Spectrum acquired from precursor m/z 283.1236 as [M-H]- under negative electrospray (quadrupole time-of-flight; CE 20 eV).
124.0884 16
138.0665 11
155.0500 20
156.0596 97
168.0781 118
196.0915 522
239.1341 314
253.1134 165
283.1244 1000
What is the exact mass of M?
284.1307
Formula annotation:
C12H20N4O2S
Q: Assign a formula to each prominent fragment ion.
253.1134 C11H17N4OS-; 239.1341 C11H19N4S-; 156.0596 C6H10N3S-
Structure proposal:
C1OCCC1N(C)C(=O)Nc1nnc(CC(C)C)s1
